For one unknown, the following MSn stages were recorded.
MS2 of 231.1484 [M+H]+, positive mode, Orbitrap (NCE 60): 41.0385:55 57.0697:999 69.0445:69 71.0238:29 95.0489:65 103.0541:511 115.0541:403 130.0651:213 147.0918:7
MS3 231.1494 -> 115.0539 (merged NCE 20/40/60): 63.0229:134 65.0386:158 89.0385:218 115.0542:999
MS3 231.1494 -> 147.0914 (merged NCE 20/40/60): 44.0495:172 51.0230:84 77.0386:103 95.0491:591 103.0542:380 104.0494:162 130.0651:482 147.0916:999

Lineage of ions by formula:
C14H19N2O+ -(C5H12N2O)-> C9H7+
C14H19N2O+ -(C5H8O)-> C9H11N2+
1. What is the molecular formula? C14H18N2O
2. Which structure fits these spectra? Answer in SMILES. CC(C)(C)C(=O)N1N=CCC1c1ccccc1
